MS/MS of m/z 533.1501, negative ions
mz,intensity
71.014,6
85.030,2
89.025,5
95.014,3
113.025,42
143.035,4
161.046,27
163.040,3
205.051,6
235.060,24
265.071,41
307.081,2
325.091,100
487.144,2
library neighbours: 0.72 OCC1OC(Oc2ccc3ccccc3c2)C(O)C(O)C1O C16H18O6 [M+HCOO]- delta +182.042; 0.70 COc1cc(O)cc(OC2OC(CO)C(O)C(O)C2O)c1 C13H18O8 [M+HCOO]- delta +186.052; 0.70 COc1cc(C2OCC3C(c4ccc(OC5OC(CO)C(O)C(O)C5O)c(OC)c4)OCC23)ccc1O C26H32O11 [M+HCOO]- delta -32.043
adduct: [M+HCOO]-
formula: C21H28O13
fragments: 265.071 C13H13O6-; 235.060 C12H11O5-; 161.046 C6H9O5-; 113.025 C5H5O3-; 71.014 C3H3O2-
class: Hydroxycinnamic acids and derivatives
smiles: O=C(C=Cc1ccc(O)cc1)OCC1OC(O)C(OC2OC(CO)C(O)C(O)C2O)C(O)C1O
instrument: Orbitrap ID-X
collision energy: NCE 20%
